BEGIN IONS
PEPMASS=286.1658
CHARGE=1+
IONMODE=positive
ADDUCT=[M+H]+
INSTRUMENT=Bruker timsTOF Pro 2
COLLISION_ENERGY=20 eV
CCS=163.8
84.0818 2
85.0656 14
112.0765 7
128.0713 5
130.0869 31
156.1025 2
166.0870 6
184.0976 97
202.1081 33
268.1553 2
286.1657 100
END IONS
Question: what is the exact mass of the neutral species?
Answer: 285.1576
Question: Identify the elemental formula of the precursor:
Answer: C14H24NO5+
Question: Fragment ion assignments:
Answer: 202.1081 C9H16NO4+; 184.0976 C9H14NO3+; 130.0869 C6H12NO2+; 112.0765 C6H10NO+; 85.0656 C5H9O+
Question: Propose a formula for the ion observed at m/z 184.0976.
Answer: C9H14NO3+
Question: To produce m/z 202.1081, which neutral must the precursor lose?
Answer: C5H8O
Question: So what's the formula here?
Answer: C14H23NO5
Question: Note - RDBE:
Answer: 4
Question: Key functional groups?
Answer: carboxylic acid; amide; piperidine
Question: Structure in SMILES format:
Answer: O=C(O)C1CCCN(C(=O)CCOCC2CCCO2)C1
